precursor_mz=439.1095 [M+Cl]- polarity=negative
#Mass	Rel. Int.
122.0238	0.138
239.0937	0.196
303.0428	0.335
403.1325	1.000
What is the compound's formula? C20H24N2O5S. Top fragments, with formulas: 403.1325 C20H23N2O5S-. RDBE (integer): 10. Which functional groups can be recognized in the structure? amide, sulfonamide, benzene ring. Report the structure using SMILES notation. CCOc1cccc(C(=O)Nc2ccc(S(=O)(=O)NCC3CCCO3)cc2)c1. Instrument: Orbitrap ID-X, MSn scans merged into one pseudo-MS2. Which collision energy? NCE 15/20/40/60 merged.
